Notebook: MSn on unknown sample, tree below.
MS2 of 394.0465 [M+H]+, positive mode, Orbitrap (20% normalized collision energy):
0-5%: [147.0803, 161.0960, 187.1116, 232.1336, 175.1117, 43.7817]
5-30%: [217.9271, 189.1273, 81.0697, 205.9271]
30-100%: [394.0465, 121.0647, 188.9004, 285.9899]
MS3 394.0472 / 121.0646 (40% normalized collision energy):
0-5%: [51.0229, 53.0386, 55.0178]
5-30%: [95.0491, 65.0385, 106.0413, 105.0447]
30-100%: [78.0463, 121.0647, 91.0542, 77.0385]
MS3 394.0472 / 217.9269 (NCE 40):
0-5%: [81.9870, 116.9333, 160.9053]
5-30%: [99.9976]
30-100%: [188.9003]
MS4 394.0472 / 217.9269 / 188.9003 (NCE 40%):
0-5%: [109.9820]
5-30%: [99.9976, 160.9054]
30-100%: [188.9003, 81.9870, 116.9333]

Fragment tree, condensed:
C18H21BrNO2S+, minus C10H12BrNOS gives C8H9O+
C18H21BrNO2S+, minus C12H16O gives C6H5BrNOS+, minus CH3N gives C5H2BrOS+
Molecular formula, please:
C18H20BrNO2S
Annotated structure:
COc1ccc(C2CCCCN(C(=O)c3cc(Br)cs3)C2)cc1
